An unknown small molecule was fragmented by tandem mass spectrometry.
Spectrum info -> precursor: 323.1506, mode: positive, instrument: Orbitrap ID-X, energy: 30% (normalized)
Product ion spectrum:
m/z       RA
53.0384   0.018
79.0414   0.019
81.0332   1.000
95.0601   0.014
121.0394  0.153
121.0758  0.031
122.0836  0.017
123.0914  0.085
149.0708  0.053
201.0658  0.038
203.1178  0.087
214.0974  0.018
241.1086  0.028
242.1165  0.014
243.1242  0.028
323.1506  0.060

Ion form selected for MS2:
[M+H]+
Deduce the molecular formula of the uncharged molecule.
C18H18N4O2
Annotated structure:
c1(C(=O)N(Cc2ccco2)c2ccccn2)c2c(nn1C)CCC2
